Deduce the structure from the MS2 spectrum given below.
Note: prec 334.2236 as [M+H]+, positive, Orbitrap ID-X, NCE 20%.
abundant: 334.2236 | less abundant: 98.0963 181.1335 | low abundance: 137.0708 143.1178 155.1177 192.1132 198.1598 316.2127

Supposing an [M+H]+ ion, M works out to 334.2236 - 1.0073 = 333.2163 Da.
Even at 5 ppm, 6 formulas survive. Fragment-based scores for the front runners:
C17H27N5O2 -0.5 ppm, 100%
C17H35NOS2 +1.0 ppm, 25%
C12H28ClN9 +2.1 ppm, 27%
C16H31NO6 +3.6 ppm, 25%
C14H28FN5O3 -3.9 ppm, 90%
C17H27N5O2 (-0.5 ppm, RDBE 7) gives the best fit to the product ions.
Explaining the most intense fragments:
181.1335 C10H17N2O+, loss of C7H11N3O
155.1177 C8H15N2O+, loss of C9H13N3O
98.0963 C6H12N+, loss of C11H16N4O2
The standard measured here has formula C17H27N5O2 and structure CCN1CCCC(N2CC(NC(=O)Cc3cc(C)nn3C)C2)C1=O.
